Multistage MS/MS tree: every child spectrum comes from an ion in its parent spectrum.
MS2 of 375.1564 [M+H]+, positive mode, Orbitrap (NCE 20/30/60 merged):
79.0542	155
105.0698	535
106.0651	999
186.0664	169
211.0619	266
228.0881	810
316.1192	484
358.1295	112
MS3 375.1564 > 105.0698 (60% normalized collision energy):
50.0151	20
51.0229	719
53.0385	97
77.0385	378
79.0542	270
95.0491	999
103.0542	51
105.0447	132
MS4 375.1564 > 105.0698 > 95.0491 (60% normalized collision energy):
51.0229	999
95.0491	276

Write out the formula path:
C20H19N6O2+ -(C12H10N6O2)-> C8H9+
Neutral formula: C20H18N6O2
In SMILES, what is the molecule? NC(=O)CC(Nc1nc2c(cnn2-c2ccccc2)c(=O)[nH]1)c1ccccc1
